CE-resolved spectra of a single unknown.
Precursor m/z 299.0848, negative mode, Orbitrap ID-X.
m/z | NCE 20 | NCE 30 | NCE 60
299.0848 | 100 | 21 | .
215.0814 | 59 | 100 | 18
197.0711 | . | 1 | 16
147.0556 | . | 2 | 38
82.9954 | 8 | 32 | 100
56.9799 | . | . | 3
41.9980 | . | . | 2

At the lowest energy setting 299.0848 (C16H15N2O2S-) is the base peak; at the highest, 82.9954 (C4H3S-) is.
1. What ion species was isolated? [M-H]-
2. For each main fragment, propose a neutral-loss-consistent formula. 197.0711 C12H9N2O-, 147.0556 C8H7N2O-, 82.9954 C4H3S-
3. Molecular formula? C16H16N2O2S
4. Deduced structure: Cc1c(NC(=O)c2cccs2)cccc1NC(=O)C1CC1
